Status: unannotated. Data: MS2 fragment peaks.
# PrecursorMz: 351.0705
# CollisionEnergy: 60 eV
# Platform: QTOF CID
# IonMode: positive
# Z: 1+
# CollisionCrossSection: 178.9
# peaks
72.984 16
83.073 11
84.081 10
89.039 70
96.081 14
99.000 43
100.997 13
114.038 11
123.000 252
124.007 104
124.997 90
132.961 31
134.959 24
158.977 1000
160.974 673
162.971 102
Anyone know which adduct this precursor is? [M+H]+. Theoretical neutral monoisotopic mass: 350.0623. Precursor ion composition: C14H21Cl2N2O2S+. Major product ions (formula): 158.977 C7H5Cl2+; 124.007 C7H5Cl+; 123.000 C7H4Cl+; 89.039 C7H5+. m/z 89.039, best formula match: C7H5+. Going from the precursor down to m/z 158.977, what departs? C7H16N2O2S. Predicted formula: C14H20Cl2N2O2S. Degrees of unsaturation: 5. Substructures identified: primary amine, sulfonamide, benzene ring, piperidine, aryl chloride. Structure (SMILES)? CC(N)C1CCCN(S(=O)(=O)Cc2ccc(Cl)c(Cl)c2)C1.
